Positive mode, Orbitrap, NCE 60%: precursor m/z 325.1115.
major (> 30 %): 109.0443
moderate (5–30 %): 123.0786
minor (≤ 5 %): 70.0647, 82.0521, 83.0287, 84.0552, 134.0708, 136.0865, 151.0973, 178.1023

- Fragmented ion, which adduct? [M+H]+
- Empirical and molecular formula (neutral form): C14H17FN4O2S
- Annotate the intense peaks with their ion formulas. 151.0973 C7H11N4+; 123.0786 C6H9N3+; 109.0443 C7H6F+
- Structure, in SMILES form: Cc1nc(C2CCCN2S(=O)(=O)Cc2cccc(F)c2)n[nH]1
- Assigned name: 3-{1-[(3-FLUOROPHENYL)METHANESULFONYL]PYRROLIDIN-2-YL}-5-METHYL-4H-1,2,4-TRIAZOLE
